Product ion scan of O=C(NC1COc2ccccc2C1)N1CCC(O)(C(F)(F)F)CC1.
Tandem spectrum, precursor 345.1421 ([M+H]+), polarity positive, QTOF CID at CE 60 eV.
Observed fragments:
strong (>30%): 105.071 115.036 [C3H6F3O+] 132.063 [C6H8F2N+]
medium (5-30%): 77.021 [C3H3F2+] 77.040 79.055 83.031 85.046 91.036 [C4H5F2+] 95.030 [C3H5F2O+] 103.036 [C5H5F2+] 103.056 [C5H8FO+] 105.052 [C5H7F2+] 112.056 125.021 [C4H4F3O+] 135.043 152.068 [C6H9F3N+] 158.041 [C7H6F2NO+] 170.080 [C6H11F3NO+] 196.060
